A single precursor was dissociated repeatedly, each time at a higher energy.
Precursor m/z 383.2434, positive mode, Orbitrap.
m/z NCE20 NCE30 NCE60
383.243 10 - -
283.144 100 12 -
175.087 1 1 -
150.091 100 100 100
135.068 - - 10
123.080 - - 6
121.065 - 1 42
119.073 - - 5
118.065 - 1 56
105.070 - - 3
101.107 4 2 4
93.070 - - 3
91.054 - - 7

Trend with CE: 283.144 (C17H19N2O2+) dominant early, 150.091 (C9H12NO+) dominant late.
1. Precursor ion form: [M+H]+
2. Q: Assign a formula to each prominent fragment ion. 283.144 C17H19N2O2+, 150.091 C9H12NO+, 135.068 C8H9NO+, 121.065 C8H9O+, 118.065 C8H8N+
3. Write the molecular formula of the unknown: C22H30N4O2
4. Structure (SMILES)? COc1ccc(C(CNC(=O)Nc2cccc(C)c2)N2CCN(C)CC2)cc1
